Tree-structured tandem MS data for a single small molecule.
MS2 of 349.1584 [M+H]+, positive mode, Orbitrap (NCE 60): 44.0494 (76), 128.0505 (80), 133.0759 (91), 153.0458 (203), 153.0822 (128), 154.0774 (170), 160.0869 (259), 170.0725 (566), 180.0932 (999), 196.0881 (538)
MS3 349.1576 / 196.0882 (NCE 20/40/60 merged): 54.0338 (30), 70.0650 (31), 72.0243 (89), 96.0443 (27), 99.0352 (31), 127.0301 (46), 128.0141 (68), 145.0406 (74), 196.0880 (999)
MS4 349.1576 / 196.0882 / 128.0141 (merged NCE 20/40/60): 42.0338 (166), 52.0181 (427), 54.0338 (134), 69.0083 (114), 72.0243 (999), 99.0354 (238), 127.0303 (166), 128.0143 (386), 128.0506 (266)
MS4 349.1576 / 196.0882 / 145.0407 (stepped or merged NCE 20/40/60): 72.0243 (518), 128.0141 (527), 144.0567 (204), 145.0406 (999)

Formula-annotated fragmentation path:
C16H19F2N6O+, minus C7H8FN3 gives C9H11FN3O+, minus CH6FN gives C8H5N2O+
1. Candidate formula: C16H18F2N6O
2. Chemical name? 2-[4-(6-cyclopropyl-5-fluoropyrimidin-4-yl)piperazin-1-yl]-5-fluoro-6-methyl-3,4-dihydropyrimidin-4-one
3. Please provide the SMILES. Cc1nc(N2CCN(c3ncnc(C4CC4)c3F)CC2)[nH]c(=O)c1F
